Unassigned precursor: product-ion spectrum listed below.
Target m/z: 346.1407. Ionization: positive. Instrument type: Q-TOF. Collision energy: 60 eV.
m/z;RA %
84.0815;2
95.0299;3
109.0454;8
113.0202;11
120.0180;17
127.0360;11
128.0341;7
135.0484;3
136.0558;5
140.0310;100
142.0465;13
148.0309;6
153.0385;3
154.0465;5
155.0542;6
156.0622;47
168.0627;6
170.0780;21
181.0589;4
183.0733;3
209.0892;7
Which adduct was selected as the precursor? [M+H]+. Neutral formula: C15H21F2N3O2S. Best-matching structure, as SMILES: CC1CCN(c2ccc(F)cc2F)CCN1S(=O)(=O)N1CCC1.
